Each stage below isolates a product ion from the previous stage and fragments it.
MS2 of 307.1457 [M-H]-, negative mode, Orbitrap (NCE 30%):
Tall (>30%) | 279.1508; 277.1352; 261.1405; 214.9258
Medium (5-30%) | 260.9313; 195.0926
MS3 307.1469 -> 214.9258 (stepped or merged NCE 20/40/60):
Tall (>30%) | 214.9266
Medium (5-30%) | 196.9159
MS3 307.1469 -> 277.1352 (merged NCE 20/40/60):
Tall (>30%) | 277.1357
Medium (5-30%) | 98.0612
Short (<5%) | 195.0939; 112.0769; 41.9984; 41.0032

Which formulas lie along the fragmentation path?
C16H20FN2O3- -(CH2O)-> C15H18FN2O2-
{"formula": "C16H21FN2O3", "smiles": "Cc1ccc(CNC(=O)CN2CCCCC(O)C2=O)cc1F"}
